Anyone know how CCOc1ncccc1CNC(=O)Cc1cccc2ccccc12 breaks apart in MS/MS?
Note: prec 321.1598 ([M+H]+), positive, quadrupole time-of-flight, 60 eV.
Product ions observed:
'78.034','10'; '80.050','53'; '108.045','93'; '115.055','32'; '141.071','100'; '153.070','3'; '154.078','6'
CCS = 168.5
